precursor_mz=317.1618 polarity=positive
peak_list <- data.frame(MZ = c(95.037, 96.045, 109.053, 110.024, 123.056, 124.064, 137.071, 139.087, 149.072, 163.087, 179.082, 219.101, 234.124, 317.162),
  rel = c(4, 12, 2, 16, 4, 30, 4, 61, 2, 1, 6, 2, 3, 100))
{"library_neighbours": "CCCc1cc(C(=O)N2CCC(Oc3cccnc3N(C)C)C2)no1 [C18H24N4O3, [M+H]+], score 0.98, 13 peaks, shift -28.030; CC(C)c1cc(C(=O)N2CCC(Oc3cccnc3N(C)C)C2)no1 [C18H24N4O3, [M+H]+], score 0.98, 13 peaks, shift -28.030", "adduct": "[M+H]+", "candidate_formulas": "C16H20N4O3 (+3.1 ppm), C15H24O7 (+7.3 ppm), C13H26F2O4S (+8.0 ppm), C16H23ClF2N2 (+8.7 ppm), C21H20N2O (-9.6 ppm); 35 CHNOPSFCl formulas within 10 ppm", "formula": "C16H20N4O3", "groups": "amide; pyridine; pyrrolidine", "smiles": "Cc1cc(C(=O)N2CCC(Oc3cccnc3N(C)C)C2)no1", "instrument": "Bruker timsTOF Pro 2", "collision_energy": "stepped 20/40/60 eV", "ccs": "166.2"}
